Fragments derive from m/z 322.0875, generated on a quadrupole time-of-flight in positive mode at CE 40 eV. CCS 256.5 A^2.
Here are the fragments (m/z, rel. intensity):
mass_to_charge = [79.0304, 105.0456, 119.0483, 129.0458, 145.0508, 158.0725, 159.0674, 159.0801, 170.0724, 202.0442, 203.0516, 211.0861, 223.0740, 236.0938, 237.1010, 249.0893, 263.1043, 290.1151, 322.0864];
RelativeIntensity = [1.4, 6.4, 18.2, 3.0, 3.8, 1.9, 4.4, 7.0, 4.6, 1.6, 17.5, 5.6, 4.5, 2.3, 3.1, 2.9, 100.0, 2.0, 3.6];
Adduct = [M+H]+
Formula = C15H11N7S
Smiles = Cc1cc(Sc2nc3ncccn3n2)nc(-c2ccccn2)n1
